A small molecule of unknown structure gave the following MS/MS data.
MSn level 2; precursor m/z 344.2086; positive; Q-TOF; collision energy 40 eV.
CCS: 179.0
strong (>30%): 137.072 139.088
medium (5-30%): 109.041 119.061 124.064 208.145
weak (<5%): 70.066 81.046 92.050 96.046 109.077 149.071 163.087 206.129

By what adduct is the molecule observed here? [M+H]+. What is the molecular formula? C18H25N5O2. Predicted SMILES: CCCc1[nH]ncc1C(=O)N1CCC(Oc2cccnc2N(C)C)C1.
